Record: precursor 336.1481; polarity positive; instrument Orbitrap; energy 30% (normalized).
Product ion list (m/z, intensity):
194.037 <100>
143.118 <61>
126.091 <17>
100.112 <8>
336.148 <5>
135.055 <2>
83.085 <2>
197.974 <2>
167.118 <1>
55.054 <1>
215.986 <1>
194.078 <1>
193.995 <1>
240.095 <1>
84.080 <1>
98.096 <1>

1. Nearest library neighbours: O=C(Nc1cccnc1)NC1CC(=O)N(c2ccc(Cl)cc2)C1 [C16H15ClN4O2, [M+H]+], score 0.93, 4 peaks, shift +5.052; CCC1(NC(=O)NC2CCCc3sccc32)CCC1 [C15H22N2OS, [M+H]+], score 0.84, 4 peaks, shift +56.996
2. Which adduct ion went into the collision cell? [M+H]+
3. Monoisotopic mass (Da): 335.1401
4. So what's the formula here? C17H22ClN3O2
5. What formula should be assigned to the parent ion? C17H23ClN3O2+
6. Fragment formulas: 194.037 C10H9ClNO+, 143.118 C7H15N2O+, 126.091 C7H12NO+
7. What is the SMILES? CC1CCCN(C(=O)NC2CC(=O)N(c3ccc(Cl)cc3)C2)C1
